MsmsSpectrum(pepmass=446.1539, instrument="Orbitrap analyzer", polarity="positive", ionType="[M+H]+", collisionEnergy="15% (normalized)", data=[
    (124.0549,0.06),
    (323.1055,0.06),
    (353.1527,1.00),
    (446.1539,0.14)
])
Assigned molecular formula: C22H24FN3O4S
Identify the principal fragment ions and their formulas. 323.1055 C15H19N2O4S+
Molecular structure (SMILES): CCS(=O)(=O)N1CCCc2cc(NC(=O)C3CC(=O)N(c4ccc(F)cc4)C3)ccc21
